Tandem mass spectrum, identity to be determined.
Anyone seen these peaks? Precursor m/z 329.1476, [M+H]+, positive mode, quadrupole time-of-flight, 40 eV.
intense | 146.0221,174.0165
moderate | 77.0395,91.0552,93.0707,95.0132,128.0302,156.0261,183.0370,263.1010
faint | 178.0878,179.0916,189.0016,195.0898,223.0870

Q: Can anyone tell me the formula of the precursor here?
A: C16H20F3N2O2+
Q: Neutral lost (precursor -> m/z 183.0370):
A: C8H15FO
Q: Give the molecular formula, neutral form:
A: C16H19F3N2O2
Q: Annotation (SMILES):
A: CCOC1CC2(CCN(C(=O)c3cccnc3C(F)(F)F)C2)C1
